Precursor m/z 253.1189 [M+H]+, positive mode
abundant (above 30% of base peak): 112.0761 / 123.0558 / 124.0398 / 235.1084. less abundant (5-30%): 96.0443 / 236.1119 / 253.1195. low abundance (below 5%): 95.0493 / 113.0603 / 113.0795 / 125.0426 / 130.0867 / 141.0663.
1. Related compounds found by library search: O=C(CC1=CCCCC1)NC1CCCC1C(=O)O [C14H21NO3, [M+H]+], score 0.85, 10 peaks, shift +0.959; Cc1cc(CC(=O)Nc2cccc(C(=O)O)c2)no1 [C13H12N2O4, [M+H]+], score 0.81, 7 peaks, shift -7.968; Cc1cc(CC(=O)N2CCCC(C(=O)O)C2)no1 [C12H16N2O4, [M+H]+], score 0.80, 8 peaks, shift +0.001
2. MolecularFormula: C12H16N2O4
3. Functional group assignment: carboxylic acid; amide
4. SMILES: Cc1cc(CC(=O)NC2CCC(C(=O)O)C2)no1
5. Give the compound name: (1R,3S)-3-[2-(5-methyl-1,2-oxazol-3-yl)acetamido]cyclopentane-1-carboxylic acid
6. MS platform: Bruker timsTOF Pro 2
7. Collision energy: 20 eV
8. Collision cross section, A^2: 155.6
